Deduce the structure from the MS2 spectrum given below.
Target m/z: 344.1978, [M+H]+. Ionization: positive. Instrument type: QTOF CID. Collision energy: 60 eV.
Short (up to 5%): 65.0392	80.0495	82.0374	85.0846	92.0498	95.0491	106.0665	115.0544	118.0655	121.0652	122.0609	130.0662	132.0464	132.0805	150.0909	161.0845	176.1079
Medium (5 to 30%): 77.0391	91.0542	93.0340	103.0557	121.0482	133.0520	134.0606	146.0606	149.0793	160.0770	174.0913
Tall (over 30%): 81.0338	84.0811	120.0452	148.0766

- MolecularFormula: C19H25N3O3
- Compound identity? 2-{[(4-ethyl-3,4-dihydro-2H-1,4-benzoxazin-2-yl)methyl](methyl)amino}-N-[(furan-2-yl)methyl]acetamide
- Connectivity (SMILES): CCN1CC(CN(C)CC(=O)NCc2ccco2)Oc2ccccc21
